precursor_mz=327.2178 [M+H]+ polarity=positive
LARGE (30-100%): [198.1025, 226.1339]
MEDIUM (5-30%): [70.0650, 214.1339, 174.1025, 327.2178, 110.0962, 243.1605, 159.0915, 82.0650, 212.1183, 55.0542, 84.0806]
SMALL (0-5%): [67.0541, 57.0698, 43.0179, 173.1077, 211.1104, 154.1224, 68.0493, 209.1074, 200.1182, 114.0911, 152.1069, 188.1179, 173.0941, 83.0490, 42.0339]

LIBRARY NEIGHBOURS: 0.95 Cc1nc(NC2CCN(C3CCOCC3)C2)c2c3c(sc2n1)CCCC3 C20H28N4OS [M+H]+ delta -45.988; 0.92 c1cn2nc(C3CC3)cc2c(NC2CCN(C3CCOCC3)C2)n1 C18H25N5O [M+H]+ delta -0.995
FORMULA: C19H26N4O
SMILES: Cc1cc(C)c2ccc(NC3CCN(C4CCOCC4)C3)nc2n1
NAME: 5,7-dimethyl-N-[1-(oxan-4-yl)pyrrolidin-3-yl]-1,8-naphthyridin-2-amine
INSTRUMENT: Orbitrap ID-X
COLLISION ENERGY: NCE 60%
